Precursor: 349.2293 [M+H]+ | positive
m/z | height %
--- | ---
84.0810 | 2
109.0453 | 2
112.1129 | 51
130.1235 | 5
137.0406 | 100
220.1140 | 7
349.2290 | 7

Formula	C20H29FN2O2
Fragments	220.1140 C13H15FNO+, 137.0406 C8H6FO+, 130.1235 C7H16NO+, 112.1129 C7H14N+
Rdbe	7
Groups	amide; tertiary amine; benzene ring; piperidine; aryl fluoride
Smiles	c1(C)ccc(C(=O)N2CCC(OCCN3CCCCC3)CC2)c(F)c1
Instrument	Bruker timsTOF Pro 2
Collision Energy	40 eV
Ccs	179.4
